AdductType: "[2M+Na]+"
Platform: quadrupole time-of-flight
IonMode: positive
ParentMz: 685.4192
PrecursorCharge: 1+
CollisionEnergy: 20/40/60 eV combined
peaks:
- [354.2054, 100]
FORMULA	C20H29NO3
RDBE	7
